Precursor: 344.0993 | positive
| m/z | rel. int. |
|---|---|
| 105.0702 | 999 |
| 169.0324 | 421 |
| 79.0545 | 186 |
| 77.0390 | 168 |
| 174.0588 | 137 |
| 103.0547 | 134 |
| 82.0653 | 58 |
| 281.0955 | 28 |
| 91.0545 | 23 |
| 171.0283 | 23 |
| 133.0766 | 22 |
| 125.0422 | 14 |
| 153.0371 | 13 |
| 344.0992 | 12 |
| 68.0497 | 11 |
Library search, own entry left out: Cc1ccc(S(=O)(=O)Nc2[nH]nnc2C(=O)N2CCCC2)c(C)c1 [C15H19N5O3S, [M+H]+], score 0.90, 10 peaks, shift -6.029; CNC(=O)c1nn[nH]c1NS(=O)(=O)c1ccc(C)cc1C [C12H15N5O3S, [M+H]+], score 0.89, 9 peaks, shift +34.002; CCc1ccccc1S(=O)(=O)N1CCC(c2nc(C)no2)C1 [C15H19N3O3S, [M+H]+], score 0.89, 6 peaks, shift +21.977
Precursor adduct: [M+H]+
Which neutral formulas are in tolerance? C15H21NO4S2 (+2.4 ppm), C11H17F3N3O4P (+3.3 ppm), C15H14ClN7O (-8.2 ppm), C10H17Cl2F2N7 (+8.7 ppm); 83 CHNOPSFCl formulas within 10 ppm
What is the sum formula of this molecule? C15H21NO4S2
Can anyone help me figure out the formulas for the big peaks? 174.0588 C7H12NO2S+; 169.0324 C8H9O2S+; 105.0702 C8H9+; 79.0545 C6H7+; 77.0390 C6H5+
Do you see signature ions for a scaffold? 77.0390 = phenyl
Annotation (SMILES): Cc1ccc(S(=O)(=O)N(C2CC2)C2CCS(=O)(=O)C2)c(C)c1
Instrument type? Bruker timsTOF Pro 2
Which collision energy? 20/40/60 eV combined
Collision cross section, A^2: 168.7
